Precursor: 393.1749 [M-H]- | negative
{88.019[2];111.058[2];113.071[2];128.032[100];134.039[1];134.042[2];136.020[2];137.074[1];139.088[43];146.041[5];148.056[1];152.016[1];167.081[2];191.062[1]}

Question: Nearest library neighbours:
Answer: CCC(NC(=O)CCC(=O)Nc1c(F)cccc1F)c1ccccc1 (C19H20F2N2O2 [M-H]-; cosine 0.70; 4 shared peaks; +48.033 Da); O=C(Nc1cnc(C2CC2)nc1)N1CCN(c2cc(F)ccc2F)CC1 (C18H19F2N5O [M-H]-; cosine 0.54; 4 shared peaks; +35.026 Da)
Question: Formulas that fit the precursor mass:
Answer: C19H24F2N4O3 (+1.3 ppm), C23H32Cl2O (-2.1 ppm), C25H30S2 (+8.3 ppm), C17H31F5S2 (+8.7 ppm); 92 CHNOPSFCl formulas within 10 ppm
Question: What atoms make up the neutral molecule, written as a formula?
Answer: C19H24F2N4O3
Question: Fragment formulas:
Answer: 146.041 C9H5FN-, 139.088 C7H11N2O-, 128.032 C6H4F2N-
Question: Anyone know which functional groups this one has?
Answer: amide; lactam; urea; benzene ring; pyrrolidine; aryl fluoride
Question: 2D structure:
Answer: CC(C)NC(=O)N1CCCC1C(=O)NC1CCN(c2c(F)cccc2F)C1=O
Question: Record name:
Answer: (2S)-N2-[1-(2,6-difluorophenyl)-2-oxopyrrolidin-3-yl]-N1-(propan-2-yl)pyrrolidine-1,2-dicarboxamide
Question: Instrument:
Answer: Bruker timsTOF Pro 2
Question: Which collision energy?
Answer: 60 eV
Question: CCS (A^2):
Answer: 196.3
